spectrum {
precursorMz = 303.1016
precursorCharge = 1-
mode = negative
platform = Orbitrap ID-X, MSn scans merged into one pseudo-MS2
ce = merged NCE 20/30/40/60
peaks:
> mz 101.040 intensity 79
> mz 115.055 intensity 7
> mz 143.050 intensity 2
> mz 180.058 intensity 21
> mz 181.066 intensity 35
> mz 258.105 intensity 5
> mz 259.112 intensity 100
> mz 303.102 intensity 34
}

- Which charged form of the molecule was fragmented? [M-H]-
- Candidate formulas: C10H22F2N2O2S2 (-0.7 ppm), C15H16F4O2 (+0.8 ppm), C13H13FN6O2 (+1.6 ppm), C7H19Cl2FN8 (-1.6 ppm), C20H16O3 (-3.5 ppm); 27 CHNOPSFCl formulas within 5 ppm
- What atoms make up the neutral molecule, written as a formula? C20H16O3
- Major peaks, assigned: 259.112 C19H15O-, 181.066 C13H9O-, 101.040 C8H5-
- Calc. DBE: 13
- Can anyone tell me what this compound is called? 2-benzyl-1-hydroxy-5,6-dihydro-3H-benzo[f]chromen-3-one
- Assigned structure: O=c1oc2c(c(O)c1Cc1ccccc1)-c1ccccc1CC2
